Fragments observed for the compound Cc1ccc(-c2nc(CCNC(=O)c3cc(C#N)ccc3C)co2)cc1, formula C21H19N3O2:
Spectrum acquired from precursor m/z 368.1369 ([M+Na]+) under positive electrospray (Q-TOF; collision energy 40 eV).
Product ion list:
91.0541 100 C7H7+
132.0814 44 C9H10N+
190.0872 16
134.0984 9 C9H12N+
103.0535 8
131.0474 8
132.0779 8
161.0734 7 C9H9N2O+
